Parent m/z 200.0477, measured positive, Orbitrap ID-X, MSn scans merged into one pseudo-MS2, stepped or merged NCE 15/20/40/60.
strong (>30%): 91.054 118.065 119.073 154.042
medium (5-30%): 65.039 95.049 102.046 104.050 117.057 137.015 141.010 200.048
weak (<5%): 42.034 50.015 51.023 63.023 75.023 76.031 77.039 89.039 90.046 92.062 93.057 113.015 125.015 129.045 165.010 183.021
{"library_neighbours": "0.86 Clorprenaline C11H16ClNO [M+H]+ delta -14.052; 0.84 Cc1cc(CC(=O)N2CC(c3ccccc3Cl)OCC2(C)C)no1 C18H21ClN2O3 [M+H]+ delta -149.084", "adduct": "[M+H]+", "neutral_mass": "199.0400", "formula": "C9H10ClNO2", "fragments": "154.042 C8H9ClN+; 119.073 C8H9N+; 118.065 C8H8N+", "smiles": "NC(Cc1ccc(Cl)cc1)C(=O)O", "name": "Fenclonine"}
